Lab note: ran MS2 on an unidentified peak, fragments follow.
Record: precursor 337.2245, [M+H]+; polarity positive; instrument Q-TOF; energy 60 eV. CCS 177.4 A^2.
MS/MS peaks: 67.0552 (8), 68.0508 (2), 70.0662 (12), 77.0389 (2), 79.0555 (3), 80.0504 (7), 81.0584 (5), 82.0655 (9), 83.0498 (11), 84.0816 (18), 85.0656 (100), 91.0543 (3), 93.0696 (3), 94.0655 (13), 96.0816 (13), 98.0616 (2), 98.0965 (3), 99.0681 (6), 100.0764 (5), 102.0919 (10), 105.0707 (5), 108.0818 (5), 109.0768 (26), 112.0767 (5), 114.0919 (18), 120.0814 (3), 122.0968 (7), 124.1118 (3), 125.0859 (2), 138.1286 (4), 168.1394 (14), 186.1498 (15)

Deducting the [M+H]+ adduct from the precursor gives 337.2245 - 1.0073 = 336.2172 Da.
Note: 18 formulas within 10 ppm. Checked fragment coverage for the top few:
C10H28N10OS +1.2 ppm, 96%
C17H28N4O3 +3.2 ppm, 99%
C11H29N8O2P +6.3 ppm, 96%
Of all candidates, C17H28N4O3 explains the product ions best (+3.2 ppm, RDBE 6).
Given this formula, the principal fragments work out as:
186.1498 C10H20NO2+, loss of C7H9N3O
168.1394 C10H18NO+, loss of C7H11N3O2
114.0919 C6H12NO+, loss of C11H17N3O2
109.0768 C6H9N2+, loss of C11H20N2O3
96.0816 C6H10N+, loss of C11H19N3O3
94.0655 C6H8N+, loss of C11H21N3O3
85.0656 C5H9O+, loss of C12H20N4O2
84.0816 C5H10N+, loss of C12H19N3O3
70.0662 C4H8N+, loss of C13H21N3O3
Parts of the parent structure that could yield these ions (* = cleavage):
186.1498 *N(CC1CCCO1)CC1CCCO1
109.0768 *CCc1cnn(C)c1
Note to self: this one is Cn1cc(CCNC(=O)N(CC2CCCO2)CC2CCCO2)cn1, C17H28N4O3.
